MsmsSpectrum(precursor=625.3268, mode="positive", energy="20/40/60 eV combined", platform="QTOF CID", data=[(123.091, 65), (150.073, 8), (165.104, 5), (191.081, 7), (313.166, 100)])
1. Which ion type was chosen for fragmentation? [2M+H]+
2. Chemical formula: C17H20N4O2
3. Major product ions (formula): 313.166 C17H21N4O2+; 191.081 C10H11N2O2+; 123.091 C7H11N2+
4. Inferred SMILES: COc1ccccc1-c1noc(CC(C)c2c(C)n[nH]c2C)n1
